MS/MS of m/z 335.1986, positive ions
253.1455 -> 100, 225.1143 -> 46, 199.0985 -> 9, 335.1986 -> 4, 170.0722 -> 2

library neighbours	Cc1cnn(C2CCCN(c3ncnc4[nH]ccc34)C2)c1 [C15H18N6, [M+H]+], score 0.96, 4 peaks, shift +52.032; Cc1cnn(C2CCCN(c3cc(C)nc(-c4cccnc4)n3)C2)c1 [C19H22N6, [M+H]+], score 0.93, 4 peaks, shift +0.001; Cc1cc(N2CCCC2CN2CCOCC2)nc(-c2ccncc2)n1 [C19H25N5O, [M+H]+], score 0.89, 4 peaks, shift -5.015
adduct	[M+H]+
formula	C19H22N6
fragments	253.1455 C15H17N4+, 225.1143 C13H13N4+, 199.0985 C11H11N4+
smiles	Cc1cnn(C2CCCN(c3cc(C)nc(-c4ccncc4)n3)C2)c1
instrument	Bruker timsTOF Pro 2
collision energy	40 eV
ccs	180.2
